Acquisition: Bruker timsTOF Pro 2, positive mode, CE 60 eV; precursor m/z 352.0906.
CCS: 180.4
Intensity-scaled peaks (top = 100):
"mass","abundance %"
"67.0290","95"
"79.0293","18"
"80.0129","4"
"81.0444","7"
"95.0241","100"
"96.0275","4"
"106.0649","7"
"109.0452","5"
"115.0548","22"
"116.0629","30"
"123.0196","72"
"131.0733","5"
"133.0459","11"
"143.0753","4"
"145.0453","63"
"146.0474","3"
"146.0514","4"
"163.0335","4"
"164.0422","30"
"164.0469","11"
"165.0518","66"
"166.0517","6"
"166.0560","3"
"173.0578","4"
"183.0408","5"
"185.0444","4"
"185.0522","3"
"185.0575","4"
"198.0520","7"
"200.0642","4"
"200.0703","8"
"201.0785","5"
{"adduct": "[M+H]+", "neutral_mass": "351.0831", "formula": "C16H12F3N3O3", "rdbe": "11", "smiles": "O=C(O)c1cnc(C(=O)N2CCc3cc(C(F)(F)F)ccc3C2)cn1", "name": "5-[6-(trifluoromethyl)-1,2,3,4-tetrahydroisoquinoline-2-carbonyl]pyrazine-2-carboxylic acid"}
